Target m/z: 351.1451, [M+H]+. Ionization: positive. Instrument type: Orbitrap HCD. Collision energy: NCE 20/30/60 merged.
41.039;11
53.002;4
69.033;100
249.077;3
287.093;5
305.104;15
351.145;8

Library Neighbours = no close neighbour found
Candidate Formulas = C19H18N4O3 (-0.2 ppm), C11H20ClFN8O2 (-1.0 ppm), C16H24F2O4S (+4.2 ppm); 38 CHNOPSFCl formulas within 5 ppm
Formula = C19H18N4O3
Fragments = 305.104 C17H13N4O2+; 287.093 C17H11N4O+; 69.033 C4H5O+; 53.002 C3HO+; 41.039 C3H5+
Smiles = C=C(C)C(=O)Nc1cccc(-c2ncnc3[nH]cc(C(=O)OCC)c23)c1
Name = JAK3-IN-6
